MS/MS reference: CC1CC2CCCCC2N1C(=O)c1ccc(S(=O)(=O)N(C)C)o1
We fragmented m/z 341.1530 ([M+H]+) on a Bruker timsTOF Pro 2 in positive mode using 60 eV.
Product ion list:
|| Mass || Rel. Int. || annotation ||
|| 77.0393 || 4 || C6H5+ ||
|| 79.0550 || 17 || C6H7+ ||
|| 81.0704 || 35 || C6H9+ ||
|| 82.0659 || 100 || C5H8N+ ||
|| 92.0168 || 10 || C2H6NOS+ ||
|| 95.0134 || 12 || C5H3O2+ ||
|| 95.0861 || 3 || C7H11+ ||
|| 98.0242 || 3 ||  ||
|| 110.0606 || 35 || C6H8NO+ ||
|| 138.0555 || 14 || C7H8NO2+ ||
|| 138.1288 || 3 || C9H16N+ ||
|| 202.0170 || 5 || C7H8NO4S+ ||
